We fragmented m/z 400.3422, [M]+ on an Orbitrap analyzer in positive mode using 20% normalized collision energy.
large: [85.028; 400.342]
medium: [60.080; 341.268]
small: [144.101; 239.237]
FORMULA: C23H46NO4+
NAME: L-Palmitoylcarnitine
SMILES: CCCCCCCCCCCCCCCC(=O)OC(CC(=O)O)C[N+](C)(C)C
MAIN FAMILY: Hominidae
